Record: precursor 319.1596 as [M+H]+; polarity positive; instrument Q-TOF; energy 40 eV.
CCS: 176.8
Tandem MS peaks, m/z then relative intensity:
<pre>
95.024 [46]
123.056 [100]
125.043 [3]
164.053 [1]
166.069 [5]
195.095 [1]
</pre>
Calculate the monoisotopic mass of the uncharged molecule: 318.1514
Note: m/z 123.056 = C6H7N2O+
What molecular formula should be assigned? C16H22N4OS
How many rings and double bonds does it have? 8
Groups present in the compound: amide, pyrazole, thiazole
Assigned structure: CCn1cc(C(=O)N(C)CC2CCCc3sc(C)nc32)cn1
So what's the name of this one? 1-ethyl-N-methyl-N-[(2-methyl-4,5,6,7-tetrahydro-1,3-benzothiazol-4-yl)methyl]-1H-pyrazole-4-carboxamide
